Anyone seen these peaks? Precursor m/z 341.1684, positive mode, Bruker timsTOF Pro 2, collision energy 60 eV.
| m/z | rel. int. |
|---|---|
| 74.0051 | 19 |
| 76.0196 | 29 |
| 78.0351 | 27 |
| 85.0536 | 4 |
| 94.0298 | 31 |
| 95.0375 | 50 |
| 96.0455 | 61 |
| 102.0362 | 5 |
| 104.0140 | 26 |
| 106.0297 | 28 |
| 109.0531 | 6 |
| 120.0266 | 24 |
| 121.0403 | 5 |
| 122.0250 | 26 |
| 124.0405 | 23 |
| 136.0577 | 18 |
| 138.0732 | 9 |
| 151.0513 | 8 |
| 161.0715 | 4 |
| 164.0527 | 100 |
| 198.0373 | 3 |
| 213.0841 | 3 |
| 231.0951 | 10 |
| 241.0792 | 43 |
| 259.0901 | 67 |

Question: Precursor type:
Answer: [M+H]+
Question: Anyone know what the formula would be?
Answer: C17H22F2N2O3
Question: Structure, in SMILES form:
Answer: C1CN(C(=O)c2ccnc(OC3CCCCC3)c2)CC(C(F)F)O1
